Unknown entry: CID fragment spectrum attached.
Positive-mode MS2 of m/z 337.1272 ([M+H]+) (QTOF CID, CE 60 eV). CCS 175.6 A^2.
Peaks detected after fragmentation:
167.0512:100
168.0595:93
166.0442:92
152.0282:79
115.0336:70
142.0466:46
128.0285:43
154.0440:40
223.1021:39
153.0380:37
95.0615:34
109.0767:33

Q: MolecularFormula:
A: C14H20N6S2
Q: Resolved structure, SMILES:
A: CCc1nsc(Sc2nnc(C3CCCNC3)n2C2CC2)n1
